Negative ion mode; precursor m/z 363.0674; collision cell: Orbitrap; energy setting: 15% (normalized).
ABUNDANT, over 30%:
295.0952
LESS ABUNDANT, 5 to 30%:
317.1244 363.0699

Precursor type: [M+Cl]-
Elemental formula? C18H17ClN2O2
